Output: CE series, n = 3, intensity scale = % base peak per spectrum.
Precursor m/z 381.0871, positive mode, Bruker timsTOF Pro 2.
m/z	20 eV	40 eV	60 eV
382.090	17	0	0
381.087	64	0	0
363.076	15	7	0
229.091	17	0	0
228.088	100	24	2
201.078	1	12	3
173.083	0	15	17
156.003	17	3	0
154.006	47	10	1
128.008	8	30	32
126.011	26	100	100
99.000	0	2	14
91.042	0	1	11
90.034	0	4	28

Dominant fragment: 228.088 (C11H10N5O+) at low energy, 126.011 (C6H5ClN+) at high energy.
ADDUCT	[M+H]+
FRAGMENTS	363.076 C18H12ClN6O+, 228.088 C11H10N5O+, 154.006 C7H5ClNO+, 126.011 C6H5ClN+, 91.042 C6H5N+, 90.034 C6H4N+
FORMULA	C18H13ClN6O2
NAME	2-(5-chloropyridin-2-yl)-N-(4-{4-oxo-1H,4H,5H-pyrazolo[3,4-d]pyrimidin-1-yl}phenyl)acetamide
SMILES	O=C(Cc1ccc(Cl)cn1)Nc1ccc(-n2ncc3c(=O)[nH]cnc32)cc1
